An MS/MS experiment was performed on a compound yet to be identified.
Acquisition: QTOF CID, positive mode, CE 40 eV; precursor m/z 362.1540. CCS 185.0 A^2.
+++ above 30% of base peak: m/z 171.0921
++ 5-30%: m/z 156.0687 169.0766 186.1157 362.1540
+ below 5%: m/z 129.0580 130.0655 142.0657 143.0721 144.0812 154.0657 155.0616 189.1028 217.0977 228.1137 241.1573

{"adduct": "[M+H]+", "formula": "C18H23N3O3S", "smiles": "CN(C)c1cc(C(=O)N2CCS(=O)(=O)C(C)(C)C2)nc2ccccc12", "name": "4-[4-(dimethylamino)quinoline-2-carbonyl]-2,2-dimethyl-1lambda6-thiomorpholine-1,1-dione"}
